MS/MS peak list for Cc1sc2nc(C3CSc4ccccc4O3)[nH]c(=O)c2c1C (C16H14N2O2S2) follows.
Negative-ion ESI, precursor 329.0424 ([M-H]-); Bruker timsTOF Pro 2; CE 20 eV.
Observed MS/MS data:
m/z (Th), int
329.0424, 100
295.0538, 3
235.0000, 16
203.0279, 21
125.0068, 79
93.0337, 5
